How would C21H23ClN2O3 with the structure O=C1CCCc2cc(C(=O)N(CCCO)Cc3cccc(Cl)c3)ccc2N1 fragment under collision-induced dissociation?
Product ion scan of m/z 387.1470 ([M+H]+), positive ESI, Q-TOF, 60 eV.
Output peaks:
mid:
105.0574 [C7H7N+] / 133.0523 / 171.0441 [C11H7O2+]
high:
115.0542 [C9H7+] / 116.0621 [C9H8+] / 117.0644 / 125.0152 [C7H6Cl+] / 132.0809 [C9H10N+] / 144.0573 / 160.0761 [C10H10NO+] / 188.0710 [C11H10NO2+]
Collision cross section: 197.8
